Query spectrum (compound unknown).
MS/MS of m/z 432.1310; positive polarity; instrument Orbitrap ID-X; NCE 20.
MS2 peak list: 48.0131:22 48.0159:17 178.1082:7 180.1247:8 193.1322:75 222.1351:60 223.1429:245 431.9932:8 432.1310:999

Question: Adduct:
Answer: [M+H]+
Question: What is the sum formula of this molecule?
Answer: C17H20F3N5O3S
Question: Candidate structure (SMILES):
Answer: CN(C)c1nc(N2CCOCC2)ncc1NS(=O)(=O)c1cccc(C(F)(F)F)c1
